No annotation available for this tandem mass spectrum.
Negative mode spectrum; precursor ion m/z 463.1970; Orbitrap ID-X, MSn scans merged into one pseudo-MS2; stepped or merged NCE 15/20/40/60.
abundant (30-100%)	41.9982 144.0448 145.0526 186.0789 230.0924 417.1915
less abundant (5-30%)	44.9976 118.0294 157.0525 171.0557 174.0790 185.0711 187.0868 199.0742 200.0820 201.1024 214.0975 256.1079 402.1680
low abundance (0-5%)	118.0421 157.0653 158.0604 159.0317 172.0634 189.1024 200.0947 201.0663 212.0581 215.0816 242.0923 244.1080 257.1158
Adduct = [M+HCOO]-
Formula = C24H26N4O3
Smiles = COc1ccc(-c2n[nH]c(C)c2CC(=O)NCCc2c[nH]c3ccc(OC)cc23)cc1
